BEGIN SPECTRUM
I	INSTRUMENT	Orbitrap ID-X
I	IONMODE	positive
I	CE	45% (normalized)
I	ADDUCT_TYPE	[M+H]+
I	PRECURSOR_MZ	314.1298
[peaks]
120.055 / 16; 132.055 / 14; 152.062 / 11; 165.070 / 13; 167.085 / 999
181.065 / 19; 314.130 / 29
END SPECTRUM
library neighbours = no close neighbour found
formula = C20H15N3O
fragments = 167.085 C13H11+
smiles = O=C(Cn1nnc2ccccc21)c1ccc(-c2ccccc2)cc1
